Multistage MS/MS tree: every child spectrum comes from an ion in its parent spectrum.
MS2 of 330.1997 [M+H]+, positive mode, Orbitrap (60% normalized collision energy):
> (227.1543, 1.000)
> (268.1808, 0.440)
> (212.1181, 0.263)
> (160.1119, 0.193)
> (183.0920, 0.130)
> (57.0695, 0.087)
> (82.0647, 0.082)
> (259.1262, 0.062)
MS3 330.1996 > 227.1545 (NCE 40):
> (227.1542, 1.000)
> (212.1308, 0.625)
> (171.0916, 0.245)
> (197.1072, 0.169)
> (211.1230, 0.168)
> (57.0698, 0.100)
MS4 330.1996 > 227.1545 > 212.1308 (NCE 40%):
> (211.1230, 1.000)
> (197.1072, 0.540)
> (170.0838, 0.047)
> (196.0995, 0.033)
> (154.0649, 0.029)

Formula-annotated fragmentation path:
C19H28N3S+ -(C4H9NS)-> C15H19N2+ -(CH3)-> C14H16N2+
- Neutral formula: C19H27N3S
- Structure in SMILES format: CCSC1=NC2(CCNCC2)N=C1c1ccc(C(C)(C)C)cc1
